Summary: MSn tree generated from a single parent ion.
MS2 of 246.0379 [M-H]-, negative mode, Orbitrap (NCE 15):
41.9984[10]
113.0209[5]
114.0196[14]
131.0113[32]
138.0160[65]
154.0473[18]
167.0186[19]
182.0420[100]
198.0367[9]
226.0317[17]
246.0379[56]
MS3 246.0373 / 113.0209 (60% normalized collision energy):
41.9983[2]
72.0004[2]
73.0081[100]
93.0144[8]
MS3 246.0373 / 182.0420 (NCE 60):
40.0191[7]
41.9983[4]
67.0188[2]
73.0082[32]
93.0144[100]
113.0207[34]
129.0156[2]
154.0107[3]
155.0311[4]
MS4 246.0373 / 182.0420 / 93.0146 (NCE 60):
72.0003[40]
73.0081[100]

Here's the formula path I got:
C10H7F3NO3-, minus C4H4FNO3 gives C6H3F2-
C10H7F3NO3-, minus CHFO2 gives C9H6F2NO-, minus C3H4FNO gives C6H2F-
{"formula": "C10H8F3NO3", "smiles": "CC(NC(=O)c1ccc(F)c(F)c1F)C(=O)O"}
